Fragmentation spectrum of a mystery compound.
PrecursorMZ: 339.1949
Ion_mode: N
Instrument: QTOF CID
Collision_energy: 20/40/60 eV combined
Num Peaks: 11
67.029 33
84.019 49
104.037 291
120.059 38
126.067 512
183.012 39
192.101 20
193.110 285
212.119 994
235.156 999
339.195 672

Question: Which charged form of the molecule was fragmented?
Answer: [M-H]-
Question: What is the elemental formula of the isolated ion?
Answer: C18H23N6O-
Question: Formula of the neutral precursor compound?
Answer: C18H24N6O
Question: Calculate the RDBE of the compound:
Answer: 10
Question: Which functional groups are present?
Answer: tertiary amine, nitrile, pyrrolidine
Question: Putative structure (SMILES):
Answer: CC(C)n1c(C2C(C3CC3)CCN2Cc2cc(C#N)c[nH]2)n[nH]c1=O
